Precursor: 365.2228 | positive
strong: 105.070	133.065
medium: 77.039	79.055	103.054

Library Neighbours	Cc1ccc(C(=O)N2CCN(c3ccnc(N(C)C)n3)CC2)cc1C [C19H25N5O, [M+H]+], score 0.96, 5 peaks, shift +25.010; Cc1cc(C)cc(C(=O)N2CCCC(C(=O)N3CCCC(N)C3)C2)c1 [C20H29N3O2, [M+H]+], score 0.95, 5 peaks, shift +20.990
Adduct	[M+H]+
Neutral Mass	364.2151
Formula	C23H28N2O2
Name	N-[1-(2,3-dimethylbenzoyl)-3-methylpyrrolidin-3-yl]-2,3-dimethylbenzamide
Smiles	Cc1cccc(C(=O)NC2(C)CCN(C(=O)c3cccc(C)c3C)C2)c1C
Instrument	Bruker timsTOF Pro 2
Collision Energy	60 eV
Ccs	194.6
